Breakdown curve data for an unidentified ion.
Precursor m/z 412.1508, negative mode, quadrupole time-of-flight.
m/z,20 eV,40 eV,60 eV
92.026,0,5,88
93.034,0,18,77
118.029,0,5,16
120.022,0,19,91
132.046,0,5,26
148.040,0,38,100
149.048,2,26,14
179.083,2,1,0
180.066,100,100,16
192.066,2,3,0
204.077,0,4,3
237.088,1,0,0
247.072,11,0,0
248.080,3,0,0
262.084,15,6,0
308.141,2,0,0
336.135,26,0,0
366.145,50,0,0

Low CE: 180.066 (C9H10NO3-) most intense. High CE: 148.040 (C8H6NO2-) most intense.
{"adduct": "[M+HCOO]-", "fragments": "366.145 C20H20N3O4-; 336.135 C19H18N3O3-; 262.084 C12H12N3O4-; 247.072 C12H11N2O4-; 180.066 C9H10NO3-; 149.048 C8H7NO2-; 148.040 C8H6NO2-; 132.046 C8H6NO-", "formula": "C20H21N3O4", "smiles": "Cc1ccccc1Cc1noc(COc2ccc(C(=O)NCCO)cc2)n1", "name": "N-(2-hydroxyethyl)-4-({3-[(2-methylphenyl)methyl]-1,2,4-oxadiazol-5-yl}methoxy)benzamide"}
